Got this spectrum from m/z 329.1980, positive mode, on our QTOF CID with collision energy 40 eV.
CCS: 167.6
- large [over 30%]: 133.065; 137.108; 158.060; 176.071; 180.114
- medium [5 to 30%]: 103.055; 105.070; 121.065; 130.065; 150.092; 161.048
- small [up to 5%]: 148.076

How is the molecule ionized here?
[M+H]+
So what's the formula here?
C18H24N4O2
Precursor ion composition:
C18H25N4O2+
Assigned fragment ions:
180.114 C9H14N3O+; 176.071 C10H10NO2+; 158.060 C10H8NO+; 150.092 C9H12NO+; 137.108 C8H13N2+; 133.065 C9H9O+; 130.065 C9H8N+; 105.070 C8H9+
What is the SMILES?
Cc1nn(C)c(C)c1CCNC(=O)N1CCc2ccc(O)cc2C1
